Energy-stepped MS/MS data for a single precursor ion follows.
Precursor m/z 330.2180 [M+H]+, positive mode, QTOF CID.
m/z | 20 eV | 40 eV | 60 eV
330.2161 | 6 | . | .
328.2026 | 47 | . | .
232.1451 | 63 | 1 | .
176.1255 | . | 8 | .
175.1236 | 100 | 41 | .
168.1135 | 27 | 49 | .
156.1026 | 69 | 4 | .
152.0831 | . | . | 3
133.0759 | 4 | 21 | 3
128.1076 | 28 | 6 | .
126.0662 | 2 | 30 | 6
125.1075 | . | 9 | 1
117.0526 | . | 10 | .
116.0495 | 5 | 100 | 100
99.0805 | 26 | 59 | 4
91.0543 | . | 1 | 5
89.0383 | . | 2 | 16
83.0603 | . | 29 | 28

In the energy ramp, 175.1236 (C11H15N2+) starts as the base peak and 116.0495 (C8H6N+) ends as it.
1. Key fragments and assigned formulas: 232.1451 C13H18N3O+; 175.1236 C11H15N2+; 156.1026 C8H14NO2+; 133.0759 C8H9N2+; 128.1076 C7H14NO+; 116.0495 C8H6N+; 99.0805 C6H11O+; 89.0383 C7H5+
2. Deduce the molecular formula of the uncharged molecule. C19H27N3O2
3. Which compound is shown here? N-({[(4-cyanophenyl)methyl](propan-2-yl)carbamoyl}methyl)-3,3-dimethylbutanamide
4. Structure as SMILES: CC(C)N(Cc1ccc(C#N)cc1)C(=O)CNC(=O)CC(C)(C)C
